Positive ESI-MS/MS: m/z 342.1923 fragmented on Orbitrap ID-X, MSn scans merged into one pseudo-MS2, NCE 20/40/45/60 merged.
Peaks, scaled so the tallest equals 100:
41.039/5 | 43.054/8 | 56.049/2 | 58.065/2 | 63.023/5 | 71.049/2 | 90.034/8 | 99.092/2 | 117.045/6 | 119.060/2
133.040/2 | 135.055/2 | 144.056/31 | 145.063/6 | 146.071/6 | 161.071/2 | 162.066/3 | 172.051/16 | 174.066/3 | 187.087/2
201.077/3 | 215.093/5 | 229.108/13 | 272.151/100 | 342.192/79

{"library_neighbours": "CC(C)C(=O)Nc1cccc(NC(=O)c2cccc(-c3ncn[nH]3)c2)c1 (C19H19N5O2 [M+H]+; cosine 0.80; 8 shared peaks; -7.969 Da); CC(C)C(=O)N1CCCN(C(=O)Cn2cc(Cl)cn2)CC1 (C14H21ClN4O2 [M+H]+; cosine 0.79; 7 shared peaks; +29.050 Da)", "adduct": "[M+H]+", "neutral_mass": "341.1852", "formula": "C18H23N5O2", "fragments": "272.151 C14H18N5O+; 229.108 C12H13N4O+; 172.051 C9H6N3O+; 144.056 C8H6N3+; 43.054 C3H7+", "smiles": "CC(C)C(=O)N1CCCN(C(=O)c2ccnc(-n3ccnc3)c2)CC1"}
